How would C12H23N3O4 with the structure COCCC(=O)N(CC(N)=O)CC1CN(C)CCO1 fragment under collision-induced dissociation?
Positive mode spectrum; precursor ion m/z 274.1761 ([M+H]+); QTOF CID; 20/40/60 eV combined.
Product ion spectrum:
- >30%: 100.076 [C5H10NO+] / 112.076 [C6H10NO+] / 229.155 [C11H21N2O3+] / 257.150 [C12H21N2O4+] / 274.176 [C12H24N3O4+]
- 5-30%: 158.082 [C7H12NO3+] / 188.140 [C8H18N3O2+] / 225.124 [C11H17N2O3+]
CCS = 156.6
